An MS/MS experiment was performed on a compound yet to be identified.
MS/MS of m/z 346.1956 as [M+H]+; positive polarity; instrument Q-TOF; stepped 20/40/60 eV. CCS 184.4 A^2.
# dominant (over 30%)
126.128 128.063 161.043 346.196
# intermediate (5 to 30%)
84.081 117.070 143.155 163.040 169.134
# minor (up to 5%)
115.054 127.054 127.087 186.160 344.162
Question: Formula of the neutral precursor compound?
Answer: C19H27N3OS
Question: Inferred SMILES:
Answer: CC(NC(=O)NC1CCN(C(C)C)CC1)c1cc2ccccc2s1
